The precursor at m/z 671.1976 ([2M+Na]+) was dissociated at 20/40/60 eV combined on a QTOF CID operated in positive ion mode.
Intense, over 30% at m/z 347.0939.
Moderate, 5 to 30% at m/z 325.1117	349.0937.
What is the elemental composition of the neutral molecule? C17H16N4OS. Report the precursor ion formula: C34H32N8NaO2S2+. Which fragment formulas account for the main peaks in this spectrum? 347.0939 C17H16N4NaOS+. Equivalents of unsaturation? 12.
